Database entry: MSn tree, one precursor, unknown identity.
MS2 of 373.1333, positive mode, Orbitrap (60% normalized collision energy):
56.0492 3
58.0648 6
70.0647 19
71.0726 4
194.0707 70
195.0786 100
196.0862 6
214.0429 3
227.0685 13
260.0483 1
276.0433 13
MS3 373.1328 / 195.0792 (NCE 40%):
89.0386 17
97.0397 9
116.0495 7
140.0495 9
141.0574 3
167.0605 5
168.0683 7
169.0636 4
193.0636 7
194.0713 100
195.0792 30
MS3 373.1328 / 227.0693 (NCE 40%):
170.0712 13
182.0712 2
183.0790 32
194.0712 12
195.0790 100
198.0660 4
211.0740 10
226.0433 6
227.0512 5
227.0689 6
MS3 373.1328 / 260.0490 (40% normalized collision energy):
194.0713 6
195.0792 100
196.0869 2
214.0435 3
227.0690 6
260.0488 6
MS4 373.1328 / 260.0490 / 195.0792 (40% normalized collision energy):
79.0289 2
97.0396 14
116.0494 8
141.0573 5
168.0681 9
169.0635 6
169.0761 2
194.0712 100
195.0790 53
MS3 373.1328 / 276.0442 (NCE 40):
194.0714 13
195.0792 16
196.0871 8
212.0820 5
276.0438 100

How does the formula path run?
C18H21N4O3S+, minus C6H11NO gives C12H10N3O2S+, minus HO2S gives C12H9N3+
ADDUCT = [M+H]+
FORMULA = C18H20N4O3S
NAME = 2-{3-[(2,6-dimethyl-4-morpholinyl)sulfonyl]phenyl}imidazo[1,2-a]pyrimidine
SMILES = CC1CN(S(=O)(=O)c2cccc(-c3cn4cccnc4n3)c2)CC(C)O1
